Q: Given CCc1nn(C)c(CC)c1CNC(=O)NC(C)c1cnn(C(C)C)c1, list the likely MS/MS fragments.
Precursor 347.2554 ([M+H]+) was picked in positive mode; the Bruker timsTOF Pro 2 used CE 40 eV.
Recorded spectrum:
small peaks, up to 5%:
124.112,138.067 [C6H8N3O+]
mid-size peaks, 5 to 30%:
95.061 [C5H7N2+],123.092 [C7H11N2+],137.108 [C8H13N2+]
big peaks, over 30%:
139.123 [C8H15N2+],151.123 [C9H15N2+],194.129 [C10H16N3O+]
